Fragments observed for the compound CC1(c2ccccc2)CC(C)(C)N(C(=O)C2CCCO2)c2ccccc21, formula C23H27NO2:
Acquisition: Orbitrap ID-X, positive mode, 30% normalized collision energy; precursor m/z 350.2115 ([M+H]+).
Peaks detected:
|m/z|интенсивность|
|-----|-----|
|71.0491|100|
|196.1123|16|
|218.1179|5|
|232.1337|5|
|252.1751|59|
|276.1390|17|
|294.1497|22|
|332.2015|6|
